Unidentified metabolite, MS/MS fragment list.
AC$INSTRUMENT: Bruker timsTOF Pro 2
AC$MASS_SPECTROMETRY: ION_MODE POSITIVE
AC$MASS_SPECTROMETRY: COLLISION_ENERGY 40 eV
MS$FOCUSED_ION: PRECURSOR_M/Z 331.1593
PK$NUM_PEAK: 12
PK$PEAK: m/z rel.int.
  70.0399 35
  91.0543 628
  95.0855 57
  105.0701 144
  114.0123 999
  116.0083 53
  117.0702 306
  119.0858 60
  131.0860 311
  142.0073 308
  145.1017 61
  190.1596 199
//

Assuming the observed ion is [M+H]+, M is 331.1593 - 1.0073 = 330.1520 Da.
Neutral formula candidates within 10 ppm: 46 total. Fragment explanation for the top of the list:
C14H23FN4O2S -1.7 ppm, 98%
C17H22N4OS +1.8 ppm, 98%
C14H20F2N4O3 +5.1 ppm, 89%
C10H19FN10S +6.5 ppm, 87%
C14H26N4OS2 -8.4 ppm, 98%
Coverage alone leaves C17H22N4OS and C14H26N4OS2 tied. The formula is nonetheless C17H22N4OS (+1.8 ppm, RDBE 9).
Product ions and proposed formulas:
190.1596 C13H20N+, loss of C4H3N3OS
142.0073 C4H4N3OS+, loss of C13H19N
131.0860 C10H11+, loss of C7H12N4OS
117.0702 C9H9+, loss of C8H14N4OS
114.0123 C3H4N3S+, loss of C14H19NO
105.0701 C8H9+, loss of C9H14N4OS
91.0543 C7H7+, loss of C10H16N4OS; benzyl/tropylium
We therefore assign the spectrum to CCC(c1ccccc1)C1CCCN1C(=O)CSc1nnc[nH]1, a compound of formula C17H22N4OS.
